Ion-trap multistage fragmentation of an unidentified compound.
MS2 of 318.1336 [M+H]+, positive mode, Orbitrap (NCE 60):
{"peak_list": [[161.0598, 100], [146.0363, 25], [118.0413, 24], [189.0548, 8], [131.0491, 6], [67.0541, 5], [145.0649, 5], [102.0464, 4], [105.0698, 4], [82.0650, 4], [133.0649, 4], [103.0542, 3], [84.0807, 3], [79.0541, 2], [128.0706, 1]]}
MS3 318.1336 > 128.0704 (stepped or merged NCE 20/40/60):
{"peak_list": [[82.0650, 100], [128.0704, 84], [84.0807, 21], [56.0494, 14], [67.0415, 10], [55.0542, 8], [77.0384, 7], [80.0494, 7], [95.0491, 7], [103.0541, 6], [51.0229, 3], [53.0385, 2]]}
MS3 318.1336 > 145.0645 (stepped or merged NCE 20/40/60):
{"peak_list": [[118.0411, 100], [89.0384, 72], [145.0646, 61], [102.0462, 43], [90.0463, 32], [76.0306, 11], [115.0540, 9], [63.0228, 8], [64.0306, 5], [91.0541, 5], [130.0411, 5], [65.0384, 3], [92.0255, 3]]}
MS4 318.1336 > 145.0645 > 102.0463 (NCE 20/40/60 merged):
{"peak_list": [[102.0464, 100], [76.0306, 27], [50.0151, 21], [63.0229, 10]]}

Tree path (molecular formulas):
C17H20NO5+ -(C11H10O3)-> C6H10NO2+
C17H20NO5+ -(C7H11NO4)-> C10H9O+ -(C2H3O)-> C8H6+
- Neutral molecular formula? C17H19NO5
- What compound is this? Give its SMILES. COc1ccc2c(c1)C=C(C(=O)N1CCC(C(=O)O)CC1)CO2
